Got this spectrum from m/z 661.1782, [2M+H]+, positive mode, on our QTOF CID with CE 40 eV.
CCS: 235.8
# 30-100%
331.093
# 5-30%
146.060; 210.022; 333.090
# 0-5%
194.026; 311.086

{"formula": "C14H16F2N2O3S", "fragments": "146.060 C9H8NO+", "groups": "lactam, sulfonamide, benzene ring", "smiles": "O=C1NCCc2ccc(S(=O)(=O)N(CC(F)F)C3CC3)cc21"}
